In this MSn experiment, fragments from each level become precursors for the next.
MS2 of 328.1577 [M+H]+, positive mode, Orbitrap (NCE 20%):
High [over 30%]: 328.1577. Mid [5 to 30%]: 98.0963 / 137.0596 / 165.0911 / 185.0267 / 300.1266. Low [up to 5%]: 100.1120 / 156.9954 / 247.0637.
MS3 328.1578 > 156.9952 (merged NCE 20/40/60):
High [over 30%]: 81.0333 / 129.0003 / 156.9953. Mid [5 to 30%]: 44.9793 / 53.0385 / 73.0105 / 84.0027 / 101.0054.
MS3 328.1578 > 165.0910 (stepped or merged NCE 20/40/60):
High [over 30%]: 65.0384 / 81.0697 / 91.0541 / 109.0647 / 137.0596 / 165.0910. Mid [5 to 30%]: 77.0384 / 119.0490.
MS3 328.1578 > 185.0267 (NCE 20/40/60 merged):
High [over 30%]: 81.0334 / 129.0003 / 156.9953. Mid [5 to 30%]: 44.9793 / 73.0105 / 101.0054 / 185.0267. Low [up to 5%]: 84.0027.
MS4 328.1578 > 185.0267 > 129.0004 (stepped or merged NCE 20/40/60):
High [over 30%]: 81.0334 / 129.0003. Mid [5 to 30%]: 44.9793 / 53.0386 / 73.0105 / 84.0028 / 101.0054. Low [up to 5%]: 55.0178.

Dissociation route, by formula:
C16H26NO4S+ -(C6H13NO2S)-> C10H13O2+
C16H26NO4S+ -(C8H17NO)-> C8H9O3S+ -(C3H4O)-> C5H5O2S+
State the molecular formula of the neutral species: C16H25NO4S. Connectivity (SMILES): CCOc1ccc(OCC)c(S(=O)(=O)N2CCCCCC2)c1.
